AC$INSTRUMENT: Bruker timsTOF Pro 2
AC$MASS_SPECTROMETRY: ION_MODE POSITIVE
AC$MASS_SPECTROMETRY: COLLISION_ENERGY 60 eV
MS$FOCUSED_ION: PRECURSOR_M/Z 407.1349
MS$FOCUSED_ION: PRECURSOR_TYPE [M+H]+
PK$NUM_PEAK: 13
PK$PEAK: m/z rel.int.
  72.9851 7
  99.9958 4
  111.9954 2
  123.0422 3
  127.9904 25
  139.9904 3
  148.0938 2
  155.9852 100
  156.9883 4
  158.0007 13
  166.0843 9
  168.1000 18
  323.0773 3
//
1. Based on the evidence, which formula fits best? C18H22ClF3N2O3
2. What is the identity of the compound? 3-chloro-2-(oxan-4-yloxy)-5-[3-(2,2,2-trifluoroethyl)piperidine-1-carbonyl]pyridine
3. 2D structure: O=C(c1cnc(OC2CCOCC2)c(Cl)c1)N1CCCC(CC(F)(F)F)C1
